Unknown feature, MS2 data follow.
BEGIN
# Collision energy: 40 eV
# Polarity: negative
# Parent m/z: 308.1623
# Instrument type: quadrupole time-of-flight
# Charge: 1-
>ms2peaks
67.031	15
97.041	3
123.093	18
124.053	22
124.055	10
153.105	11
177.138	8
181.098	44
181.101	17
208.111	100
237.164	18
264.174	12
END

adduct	[M-H]-
formula	C15H23N3O4
smiles	CC(C)(C)n1cc(C(=O)N(CC(=O)O)C2CCOCC2)cn1
name	2-[1-(1-tert-butyl-1H-pyrazol-4-yl)-N-(oxan-4-yl)formamido]acetic acid
